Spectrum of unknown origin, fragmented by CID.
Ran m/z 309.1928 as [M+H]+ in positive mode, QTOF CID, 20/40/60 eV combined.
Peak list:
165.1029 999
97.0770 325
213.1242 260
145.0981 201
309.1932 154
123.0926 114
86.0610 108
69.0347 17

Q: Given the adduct [M+H]+, what is the neutral mass? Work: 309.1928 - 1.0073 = 308.1855 Da.
My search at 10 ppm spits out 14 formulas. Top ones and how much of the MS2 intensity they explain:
C15H24N4O3 +2.2 ppm, 100%
C10H25ClN8O +5.0 ppm, 45%
C9H25N8O2P +5.6 ppm, 51%
C13H21FN8 -5.8 ppm, 71%
C10H22F2N8O -9.5 ppm, 38%
Note: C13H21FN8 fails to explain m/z 145.0981, but C15H24N4O3 accounts for it as C6H13N2O2+.
The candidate C15H24N4O3 wins on explained fragment intensity; error +2.2 ppm, RDBE 6.
Identify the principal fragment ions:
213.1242 C10H17N2O3+, loss of C5H8N2
165.1029 C9H13N2O+, loss of C6H12N2O2
145.0981 C6H13N2O2+, loss of C9H12N2O
123.0926 C7H11N2+, loss of C8H14N2O3
97.0770 C5H9N2+, loss of C10H16N2O3
Cleavage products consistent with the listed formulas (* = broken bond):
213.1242 *C(C)CC(=O)N1CCOC(C(=O)NC)C1
165.1029 *C(=O)CC(C)n1nc(C)cc1C
145.0981 *N1CCOC(C(=O)NC)C1
123.0926 *C(C)n1nc(C)cc1C
Answer: C15H24N4O3, c1c(C)nn(C(C)CC(=O)N2CCOC(C(=O)NC)C2)c1C
